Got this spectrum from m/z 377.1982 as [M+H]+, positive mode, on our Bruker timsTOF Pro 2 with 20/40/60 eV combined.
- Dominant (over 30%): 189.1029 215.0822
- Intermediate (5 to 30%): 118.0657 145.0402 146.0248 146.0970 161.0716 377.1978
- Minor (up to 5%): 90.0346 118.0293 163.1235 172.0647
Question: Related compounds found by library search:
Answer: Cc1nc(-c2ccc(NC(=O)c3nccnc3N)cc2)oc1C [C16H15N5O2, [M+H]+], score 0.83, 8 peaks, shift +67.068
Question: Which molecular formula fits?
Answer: C22H24N4O2
Question: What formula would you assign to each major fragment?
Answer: 215.0822 C12H11N2O2+; 189.1029 C11H13N2O+; 161.0716 C9H9N2O+; 146.0970 C10H12N+; 145.0402 C8H5N2O+; 118.0657 C8H8N+; 90.0346 C6H4N+
Question: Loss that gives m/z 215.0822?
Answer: C10H14N2
Question: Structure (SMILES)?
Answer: c1cc(-c2nc(C)c(C)o2)ccc1NC(=O)N1CCC(Nc2ccccc2)C1
